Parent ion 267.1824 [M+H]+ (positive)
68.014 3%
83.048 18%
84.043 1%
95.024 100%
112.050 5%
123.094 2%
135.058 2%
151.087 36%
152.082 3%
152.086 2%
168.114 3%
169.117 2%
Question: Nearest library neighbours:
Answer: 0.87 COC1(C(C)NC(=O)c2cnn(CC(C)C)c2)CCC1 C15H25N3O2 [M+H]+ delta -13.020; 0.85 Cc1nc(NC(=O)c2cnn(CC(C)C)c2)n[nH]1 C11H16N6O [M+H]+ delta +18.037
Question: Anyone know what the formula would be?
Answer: C13H22N4O2
Question: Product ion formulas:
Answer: 95.024 C4H3N2O+
Question: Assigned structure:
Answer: CC(C)(CC(N)=O)NC(=O)c1cnn(CC(C)C)c1
Question: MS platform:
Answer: Bruker timsTOF Pro 2
Question: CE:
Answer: 40 eV
Question: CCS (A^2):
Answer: 168.8
